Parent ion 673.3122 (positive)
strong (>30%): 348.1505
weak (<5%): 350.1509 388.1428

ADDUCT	[2M+Na]+
NEUTRAL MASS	325.1602
FORMULA	C16H21F2N3O2
INSTRUMENT	Bruker timsTOF Pro 2
COLLISION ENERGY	20 eV
CCS	246.9
